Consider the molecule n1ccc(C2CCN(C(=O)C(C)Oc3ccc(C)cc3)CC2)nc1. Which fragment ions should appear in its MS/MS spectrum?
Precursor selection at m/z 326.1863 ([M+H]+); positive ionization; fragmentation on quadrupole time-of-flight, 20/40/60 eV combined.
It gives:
|mass/charge|rel_int|label|
|---:|---:|---:|
|326.187|100|C19H24N3O2+|
|135.081|95|C9H11O+|
|91.055|70|C7H7+|
|164.119|60|C9H14N3+|
|162.103|57|C9H12N3+|
|190.134|55|C11H16N3+|
|107.061|51|C6H7N2+|
|121.076|39|C7H9N2+|
|119.061|39|C7H7N2+|
|147.092|38|C9H11N2+|
|120.068|27|C7H8N2+|
|107.086|23|C8H11+|
Ion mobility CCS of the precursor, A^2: 182.4
